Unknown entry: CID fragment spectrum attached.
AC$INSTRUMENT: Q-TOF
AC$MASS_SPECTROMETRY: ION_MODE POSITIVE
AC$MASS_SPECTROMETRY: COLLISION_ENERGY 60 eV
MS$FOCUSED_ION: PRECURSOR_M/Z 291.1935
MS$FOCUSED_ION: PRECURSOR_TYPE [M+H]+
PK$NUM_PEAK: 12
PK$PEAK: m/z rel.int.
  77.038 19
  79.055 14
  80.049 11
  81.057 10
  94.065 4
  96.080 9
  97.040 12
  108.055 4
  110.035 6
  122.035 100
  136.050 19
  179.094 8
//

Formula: C14H22N6O
Smiles: CN1CCn2nc(NC(=O)N3CC4CCC4(N)C3)cc2C1
